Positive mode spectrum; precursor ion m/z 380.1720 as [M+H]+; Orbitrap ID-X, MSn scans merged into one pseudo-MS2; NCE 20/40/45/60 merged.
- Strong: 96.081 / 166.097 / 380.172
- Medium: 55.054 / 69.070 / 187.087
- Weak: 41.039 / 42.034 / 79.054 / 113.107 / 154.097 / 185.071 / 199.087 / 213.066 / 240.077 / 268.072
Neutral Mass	379.1644
Formula	C20H21N5O3
Rdbe	13
Smiles	O=C(Cn1nc2n(c1=O)CCCCC2)Nc1cnccc1Oc1ccccc1
